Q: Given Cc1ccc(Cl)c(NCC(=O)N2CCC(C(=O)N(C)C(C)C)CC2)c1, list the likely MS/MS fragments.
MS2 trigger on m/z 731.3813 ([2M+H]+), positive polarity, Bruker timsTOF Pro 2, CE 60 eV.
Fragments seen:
74.097, int 0.10
112.076, int 0.22
154.042, int 0.45
156.043, int 0.03
185.165, int 1.00
366.194, int 0.10
CCS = 271.1
